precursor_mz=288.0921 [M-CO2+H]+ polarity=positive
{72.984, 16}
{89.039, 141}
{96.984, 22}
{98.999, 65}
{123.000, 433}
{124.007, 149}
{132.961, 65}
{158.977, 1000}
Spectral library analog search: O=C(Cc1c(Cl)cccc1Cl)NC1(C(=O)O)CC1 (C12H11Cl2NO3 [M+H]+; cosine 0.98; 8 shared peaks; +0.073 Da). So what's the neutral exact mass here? 331.0742. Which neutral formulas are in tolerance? C16H14ClF4N (-1.3 ppm), C15H19Cl2NO3 (+1.4 ppm), C20H14NO2P (-4.7 ppm), C10H13N5O8 (-5.3 ppm), C12H12F3N5OS (+9.6 ppm); 78 CHNOPSFCl formulas within 10 ppm. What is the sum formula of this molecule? C15H19Cl2NO3. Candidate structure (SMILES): CCC1(O)CCN(C(C(=O)O)c2cccc(Cl)c2Cl)CC1. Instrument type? Bruker timsTOF Pro 2. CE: 60 eV. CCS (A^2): 162.1.
